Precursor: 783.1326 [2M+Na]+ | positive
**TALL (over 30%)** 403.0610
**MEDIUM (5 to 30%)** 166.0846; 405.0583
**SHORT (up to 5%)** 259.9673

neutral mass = 380.0710
formula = C16H17ClN4O3S
smiles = O=C(O)CC1CCCN(C(=O)Nc2nnc(-c3cccc(Cl)c3)s2)C1
instrument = Bruker timsTOF Pro 2
collision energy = 20/40/60 eV combined
ccs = 281.5
